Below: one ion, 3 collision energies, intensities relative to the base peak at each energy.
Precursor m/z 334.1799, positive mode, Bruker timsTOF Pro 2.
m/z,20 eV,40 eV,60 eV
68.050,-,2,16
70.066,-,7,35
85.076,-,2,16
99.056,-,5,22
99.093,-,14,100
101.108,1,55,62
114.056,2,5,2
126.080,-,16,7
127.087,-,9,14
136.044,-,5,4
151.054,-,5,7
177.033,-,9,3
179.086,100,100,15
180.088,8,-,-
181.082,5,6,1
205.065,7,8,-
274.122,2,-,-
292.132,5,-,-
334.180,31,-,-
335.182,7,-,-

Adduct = [M+H]+
Fragments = 127.087 C6H11N2O+; 126.080 C6H10N2O+; 101.108 C5H13N2+; 99.093 C5H11N2+; 99.056 C4H7N2O+; 85.076 C4H9N2+; 70.066 C4H8N+; 68.050 C4H6N+
Formula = C14H27N3O4S
Smiles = CC(C)OC1CC(NC(=O)N2CCCN(S(C)(=O)=O)CC2)C1
